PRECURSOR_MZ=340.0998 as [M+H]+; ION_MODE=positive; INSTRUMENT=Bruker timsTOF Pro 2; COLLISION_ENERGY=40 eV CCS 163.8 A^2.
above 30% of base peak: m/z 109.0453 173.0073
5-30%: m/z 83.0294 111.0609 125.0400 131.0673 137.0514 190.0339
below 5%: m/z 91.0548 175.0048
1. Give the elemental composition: C14H17F4NO2S
2. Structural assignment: Cc1ccc(F)c(S(=O)(=O)NC2CCCCC2C(F)(F)F)c1
3. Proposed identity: 2-fluoro-5-methyl-N-[2-(trifluoromethyl)cyclohexyl]benzene-1-sulfonamide
